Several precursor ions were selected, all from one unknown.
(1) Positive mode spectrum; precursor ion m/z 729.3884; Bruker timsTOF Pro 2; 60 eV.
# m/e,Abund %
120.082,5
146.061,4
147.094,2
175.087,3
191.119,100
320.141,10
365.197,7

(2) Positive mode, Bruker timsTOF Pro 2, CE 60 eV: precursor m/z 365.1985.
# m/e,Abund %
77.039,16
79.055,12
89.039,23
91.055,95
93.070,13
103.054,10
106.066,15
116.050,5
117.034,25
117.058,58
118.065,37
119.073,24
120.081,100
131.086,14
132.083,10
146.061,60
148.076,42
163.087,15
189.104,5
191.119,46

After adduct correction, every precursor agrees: 364.1906 from 729.3884 as [2M+H]+, 364.1912 from 365.1985 as [M+H]+.
Formula	C21H24N4O2
Fragments	from the [2M+H]+ precursor, 365.197 C21H25N4O2+; 320.141 C19H18N3O2+; 191.119 C11H15N2O+; 146.061 C9H8NO+; 120.082 C8H10N+
Smiles	CCNC(=O)c1ccc(NCc2nc(-c3ccc(CC)cc3)no2)c(C)c1
